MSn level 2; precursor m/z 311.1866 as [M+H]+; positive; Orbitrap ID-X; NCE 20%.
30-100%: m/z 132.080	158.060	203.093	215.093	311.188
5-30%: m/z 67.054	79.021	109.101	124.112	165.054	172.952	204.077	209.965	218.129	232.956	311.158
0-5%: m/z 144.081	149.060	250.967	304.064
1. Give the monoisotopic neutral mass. 310.1794
2. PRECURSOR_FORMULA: C18H23N4O+
3. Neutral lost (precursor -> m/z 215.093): C7H12
4. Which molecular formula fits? C18H22N4O
5. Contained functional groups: amide; benzene ring
6. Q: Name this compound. N-[2-(cyclohex-1-en-1-yl)ethyl]-1-(4-methylphenyl)-1H-1,2,3-triazole-4-carboxamide
7. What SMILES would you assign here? Cc1ccc(-n2cc(C(=O)NCCC3=CCCCC3)nn2)cc1
